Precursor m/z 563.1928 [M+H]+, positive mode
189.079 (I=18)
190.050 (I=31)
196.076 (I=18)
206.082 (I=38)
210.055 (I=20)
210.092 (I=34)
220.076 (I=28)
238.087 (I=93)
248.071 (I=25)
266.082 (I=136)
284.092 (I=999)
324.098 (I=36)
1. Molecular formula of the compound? C32H26N4O6
2. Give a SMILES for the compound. COc1cc2nccc(Oc3ccc(NC(=O)c4cc5c(n(-c6ccccc6)c4=O)CCCC5=O)nc3)c2cc1OC
3. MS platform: Orbitrap ID-X
4. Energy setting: 60% (normalized)
